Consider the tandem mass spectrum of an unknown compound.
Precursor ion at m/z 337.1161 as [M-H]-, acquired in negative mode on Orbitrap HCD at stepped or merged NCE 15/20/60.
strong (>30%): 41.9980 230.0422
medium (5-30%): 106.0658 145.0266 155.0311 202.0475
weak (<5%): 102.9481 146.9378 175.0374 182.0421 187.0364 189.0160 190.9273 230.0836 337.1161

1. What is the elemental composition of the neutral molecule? C17H17F3N2O2
2. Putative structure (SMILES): OC(CNC(=O)Nc1ccc(C)cc1)c1ccc(C(F)(F)F)cc1
